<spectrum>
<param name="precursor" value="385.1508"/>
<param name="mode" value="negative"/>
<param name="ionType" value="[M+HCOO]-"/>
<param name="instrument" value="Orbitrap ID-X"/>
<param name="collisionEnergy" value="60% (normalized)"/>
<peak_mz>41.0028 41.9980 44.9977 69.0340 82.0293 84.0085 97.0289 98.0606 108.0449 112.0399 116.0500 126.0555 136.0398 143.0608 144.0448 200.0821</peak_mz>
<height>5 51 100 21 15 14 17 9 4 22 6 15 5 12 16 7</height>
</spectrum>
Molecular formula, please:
C18H20N4O3
Enter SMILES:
Cc1noc(C)c1CC(=O)NCC(O)c1ccc(-n2cccn2)cc1
Identify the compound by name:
2-(3,5-dimethyl-1,2-oxazol-4-yl)-N-{2-hydroxy-2-[4-(1H-pyrazol-1-yl)phenyl]ethyl}acetamide
